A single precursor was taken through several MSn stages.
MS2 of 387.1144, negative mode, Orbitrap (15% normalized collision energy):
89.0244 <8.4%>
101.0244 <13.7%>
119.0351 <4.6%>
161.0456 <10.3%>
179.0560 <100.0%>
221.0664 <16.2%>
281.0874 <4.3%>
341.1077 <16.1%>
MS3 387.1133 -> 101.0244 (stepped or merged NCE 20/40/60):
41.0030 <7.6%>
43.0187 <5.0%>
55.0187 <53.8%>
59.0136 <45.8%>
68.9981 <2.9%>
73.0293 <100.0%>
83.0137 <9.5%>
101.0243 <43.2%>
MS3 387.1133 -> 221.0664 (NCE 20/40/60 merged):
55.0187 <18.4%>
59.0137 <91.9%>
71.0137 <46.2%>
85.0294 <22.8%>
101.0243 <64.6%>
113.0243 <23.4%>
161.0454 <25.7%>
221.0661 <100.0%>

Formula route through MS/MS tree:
C13H23O13- -(C9H18O10)-> C4H5O3-
C13H23O13- -(C5H10O6)-> C8H13O7-
{"adduct": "[M+HCOO]-", "formula": "C12H22O11", "smiles": "O=CC(O)C(O)C(O)C(O)COC1OC(CO)C(O)C(O)C1O", "name": "Melibiose, pure"}
